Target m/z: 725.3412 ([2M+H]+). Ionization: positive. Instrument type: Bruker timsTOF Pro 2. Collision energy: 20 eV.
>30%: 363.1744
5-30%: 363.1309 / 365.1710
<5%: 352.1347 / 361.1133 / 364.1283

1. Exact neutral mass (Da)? 362.1664
2. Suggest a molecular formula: C19H26N2O3S
